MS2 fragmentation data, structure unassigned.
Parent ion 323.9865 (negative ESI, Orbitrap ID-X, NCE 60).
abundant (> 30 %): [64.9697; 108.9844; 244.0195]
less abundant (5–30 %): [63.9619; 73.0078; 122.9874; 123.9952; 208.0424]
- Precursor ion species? [M-H]-
- State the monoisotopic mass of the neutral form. 324.9942
- State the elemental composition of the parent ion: C11H12Cl2NO4S-
- What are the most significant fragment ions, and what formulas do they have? 244.0195 C10H11ClNO2S-, 208.0424 C10H10NO2S-, 108.9844 C6H2Cl-, 64.9697 HO2S-, 63.9619 O2S-
- Deduce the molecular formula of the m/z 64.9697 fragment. HO2S-
- Top-ranked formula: C11H13Cl2NO4S
- Identify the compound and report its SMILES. CC(C)CNS(=O)(=O)c1cc(C(=O)O)c(Cl)cc1Cl
- Identified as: 2,4-Dichloro-5-isobutylsulfamoyl-benzoic acid
